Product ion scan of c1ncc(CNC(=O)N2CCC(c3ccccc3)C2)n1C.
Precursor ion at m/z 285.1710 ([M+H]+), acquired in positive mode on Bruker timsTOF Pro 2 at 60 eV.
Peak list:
large, above 30% of base peak at m/z 83.0610 [C4H7N2+],95.0607 [C5H7N2+],96.0684 [C5H8N2+],138.0667 [C6H8N3O+].
medium, 5-30% at m/z 68.0505 [C4H6N+].
small, below 5% at m/z 81.0456 [C4H5N2+],91.0544 [C7H7+],116.0625 [C9H8+],129.0701 [C10H9+],131.0850 [C10H11+].
